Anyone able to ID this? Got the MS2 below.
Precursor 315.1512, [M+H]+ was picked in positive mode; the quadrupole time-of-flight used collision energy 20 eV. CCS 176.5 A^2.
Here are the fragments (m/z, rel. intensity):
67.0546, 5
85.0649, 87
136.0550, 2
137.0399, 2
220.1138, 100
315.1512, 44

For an [M+H]+ ion, the uncharged species has mass 315.1512 - 1.0073 = 314.1439 Da.
For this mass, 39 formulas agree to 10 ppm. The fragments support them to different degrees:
C15H20F2N2O3 -0.9 ppm, 100%
C18H19FN2O2 +2.8 ppm, 100%
C11H16F2N8O +7.7 ppm, 100%
Peak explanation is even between C18H19FN2O2 and C15H20F2N2O3. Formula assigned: C18H19FN2O2 (+2.8 ppm, RDBE 10).
Explaining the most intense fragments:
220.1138 C13H15FNO+, loss of C5H5NO
85.0649 C5H9O+, loss of C13H11FN2O
67.0546 C5H7+, loss of C13H13FN2O2
The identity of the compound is Cc1cc(C(=O)N(CC2CCCO2)c2ccncc2)ccc1F, formula C18H19FN2O2.
Isomers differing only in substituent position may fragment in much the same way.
